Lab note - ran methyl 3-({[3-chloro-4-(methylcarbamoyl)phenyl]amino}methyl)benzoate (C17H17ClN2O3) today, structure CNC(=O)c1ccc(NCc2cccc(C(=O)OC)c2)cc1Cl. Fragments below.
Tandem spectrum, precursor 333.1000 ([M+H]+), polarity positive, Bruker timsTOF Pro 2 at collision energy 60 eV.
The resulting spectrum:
mz	Height	assignment
77.0386	0.068	C6H5+
89.0390	0.060	C7H5+
90.0467	0.079	C7H6+
91.0544	1.000	C7H7+
105.0337	0.049	C7H5O+
106.0411	0.051
118.0416	0.043
119.0496	0.894	C8H7O+
120.0808	0.061	C8H10N+
140.0271	0.061	C7H7ClN+
148.0763	0.093	C9H10NO+
149.0604	0.375	C9H9O2+
197.0485	0.094	C9H10ClN2O+
